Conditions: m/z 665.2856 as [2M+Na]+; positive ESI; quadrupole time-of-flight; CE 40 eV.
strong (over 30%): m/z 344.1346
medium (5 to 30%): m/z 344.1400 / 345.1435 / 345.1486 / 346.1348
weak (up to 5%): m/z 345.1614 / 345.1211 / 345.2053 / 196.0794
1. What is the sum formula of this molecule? C19H19N3O2
2. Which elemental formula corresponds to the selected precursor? C38H38N6NaO4+
3. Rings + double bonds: 12
